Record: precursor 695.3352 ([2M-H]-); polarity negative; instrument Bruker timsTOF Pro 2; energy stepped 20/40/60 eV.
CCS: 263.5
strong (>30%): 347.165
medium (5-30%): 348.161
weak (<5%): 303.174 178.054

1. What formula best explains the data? C15H28N2O5S
2. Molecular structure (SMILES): O=S(=O)(N1CCCC(C(C)(C)C(=O)O)C1)N1CCOC(C)(C)C1
3. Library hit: 2-{1-[(2,2-dimethylmorpholin-4-yl)sulfonyl]piperidin-3-yl}-2-methylpropanoic acid
